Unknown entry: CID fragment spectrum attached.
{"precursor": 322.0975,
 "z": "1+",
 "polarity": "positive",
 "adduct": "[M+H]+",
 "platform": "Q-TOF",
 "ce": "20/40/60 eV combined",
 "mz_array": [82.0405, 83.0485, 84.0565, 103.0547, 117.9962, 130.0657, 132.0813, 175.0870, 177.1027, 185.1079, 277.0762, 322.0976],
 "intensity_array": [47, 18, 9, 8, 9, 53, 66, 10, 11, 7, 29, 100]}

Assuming [M+H]+, subtracting the adduct gives 322.0975 - 1.0073 = 321.0902 Da for the neutral.
Entry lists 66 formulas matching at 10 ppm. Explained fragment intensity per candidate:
C21H11N3O 0.0 ppm, 79%
C13H12F5N3O +0.5 ppm, 86%
C11H9F2N9O +1.3 ppm, 79%
C13H15N5O3S +2.1 ppm, 90%
C11H17FN3O5P +3.9 ppm, 86%
Record: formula C13H15N5O3S; mass accuracy +2.1 ppm; RDBE 9; chosen by fragment support.
Assigned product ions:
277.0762 C12H13N4O2S+, loss of formamide (or NH3 + CO) (CH3NO)
177.1027 C10H13N2O+, loss of C3H3N3O2S
132.0813 C9H10N+, loss of C4H6N4O3S
130.0657 C9H8N+, loss of C4H8N4O3S
82.0405 C3H4N3+, loss of C10H12N2O3S
Structural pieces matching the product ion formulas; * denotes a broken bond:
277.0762 *C1Cc2ccccc2CN1S(=O)(=O)c1cnnn1C
177.1027 *N1Cc2ccccc2CC1C(N)=O
132.0813 *C1Cc2ccccc2CN1*
130.0657 *C1Cc2ccccc2CN1*
Match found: C13H15N5O3S / Cn1nncc1S(=O)(=O)N1Cc2ccccc2CC1C(N)=O
